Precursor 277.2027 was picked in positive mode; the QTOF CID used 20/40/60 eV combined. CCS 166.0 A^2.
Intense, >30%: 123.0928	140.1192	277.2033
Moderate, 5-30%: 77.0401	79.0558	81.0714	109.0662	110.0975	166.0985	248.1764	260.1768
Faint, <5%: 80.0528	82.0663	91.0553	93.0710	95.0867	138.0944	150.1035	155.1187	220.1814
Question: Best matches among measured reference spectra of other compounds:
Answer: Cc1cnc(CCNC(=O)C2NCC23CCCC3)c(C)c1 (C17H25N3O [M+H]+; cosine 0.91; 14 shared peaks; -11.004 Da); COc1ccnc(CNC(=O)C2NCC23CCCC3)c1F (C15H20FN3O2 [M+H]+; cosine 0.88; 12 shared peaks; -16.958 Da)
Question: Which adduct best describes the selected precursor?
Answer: [M+H]+
Question: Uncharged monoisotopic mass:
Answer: 276.1950
Question: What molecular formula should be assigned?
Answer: C15H24N4O
Question: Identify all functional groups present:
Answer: amide, secondary amine, pyrazole
Question: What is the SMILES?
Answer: Cc1cc(CCNC(=O)C2NCC23CCCC3)nn1C
